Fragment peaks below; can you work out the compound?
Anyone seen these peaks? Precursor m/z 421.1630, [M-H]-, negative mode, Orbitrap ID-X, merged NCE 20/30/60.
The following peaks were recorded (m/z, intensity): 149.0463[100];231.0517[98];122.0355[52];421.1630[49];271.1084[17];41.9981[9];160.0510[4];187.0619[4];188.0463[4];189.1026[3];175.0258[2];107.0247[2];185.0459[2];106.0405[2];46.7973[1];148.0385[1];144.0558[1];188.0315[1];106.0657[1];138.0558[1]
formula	C21H22N6O4
rdbe	14
smiles	Cc1ccc(N2CCN(C(=O)CCC(=O)Nc3ccc4[nH]c(=O)[nH]c4n3)CC2=O)cc1
